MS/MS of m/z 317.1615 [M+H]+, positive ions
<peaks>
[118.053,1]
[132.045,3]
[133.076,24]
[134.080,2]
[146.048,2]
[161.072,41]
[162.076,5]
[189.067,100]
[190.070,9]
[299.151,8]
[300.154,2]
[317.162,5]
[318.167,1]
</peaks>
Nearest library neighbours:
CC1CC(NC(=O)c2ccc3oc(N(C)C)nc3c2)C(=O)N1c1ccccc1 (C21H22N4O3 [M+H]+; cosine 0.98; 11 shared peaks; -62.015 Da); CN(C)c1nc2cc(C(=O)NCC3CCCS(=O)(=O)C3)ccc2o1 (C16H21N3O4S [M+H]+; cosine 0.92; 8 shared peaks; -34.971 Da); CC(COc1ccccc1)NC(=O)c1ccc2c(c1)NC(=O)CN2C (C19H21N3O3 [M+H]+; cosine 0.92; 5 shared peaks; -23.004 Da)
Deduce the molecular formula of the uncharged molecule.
C16H20N4O3
Which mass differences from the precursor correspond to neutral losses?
H2O (water) to 299.151
Compound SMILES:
CN(C)c1nc2cc(C(=O)NCCC3CCC(=O)N3)ccc2o1
What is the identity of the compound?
2-(dimethylamino)-N-[2-(5-oxopyrrolidin-2-yl)ethyl]-1,3-benzoxazole-5-carboxamide
Which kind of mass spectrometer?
Bruker timsTOF Pro 2
Collision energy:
20/40/60 eV combined
CCS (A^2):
170.6
